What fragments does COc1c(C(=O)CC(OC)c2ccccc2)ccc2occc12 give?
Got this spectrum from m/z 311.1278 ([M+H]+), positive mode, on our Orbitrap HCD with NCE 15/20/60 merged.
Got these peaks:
89.039 = 3, 91.054 = 7, 119.049 = 2, 121.065 = 7, 132.021 = 5, 160.016 = 20, 175.039 = 100, 178.026 = 33
